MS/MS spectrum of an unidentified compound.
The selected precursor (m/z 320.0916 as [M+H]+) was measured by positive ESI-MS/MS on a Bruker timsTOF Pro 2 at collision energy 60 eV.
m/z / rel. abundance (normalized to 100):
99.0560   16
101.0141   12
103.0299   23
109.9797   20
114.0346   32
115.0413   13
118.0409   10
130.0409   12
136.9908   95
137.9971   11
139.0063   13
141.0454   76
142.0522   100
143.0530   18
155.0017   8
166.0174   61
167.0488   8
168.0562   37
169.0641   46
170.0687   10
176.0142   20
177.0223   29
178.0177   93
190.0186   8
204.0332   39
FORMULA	C14H14ClN5O2
SMILES	c1(OC2CN(c3ncc(C#N)cc3Cl)CC2O)cnn(C)c1
